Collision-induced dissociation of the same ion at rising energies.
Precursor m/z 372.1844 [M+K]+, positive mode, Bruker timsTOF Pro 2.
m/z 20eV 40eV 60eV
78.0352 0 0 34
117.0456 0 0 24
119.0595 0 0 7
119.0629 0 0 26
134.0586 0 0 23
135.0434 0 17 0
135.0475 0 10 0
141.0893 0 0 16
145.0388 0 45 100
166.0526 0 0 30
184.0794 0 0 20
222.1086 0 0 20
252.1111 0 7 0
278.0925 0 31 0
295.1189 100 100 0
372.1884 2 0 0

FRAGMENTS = 295.1189 C16H20KN2O+, 278.0925 C16H17KNO+, 134.0586 C8H8NO+
FORMULA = C19H28FN3O
SMILES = CC(N)C1CCCN(C(=O)C2CCCN2Cc2ccc(F)cc2)C1
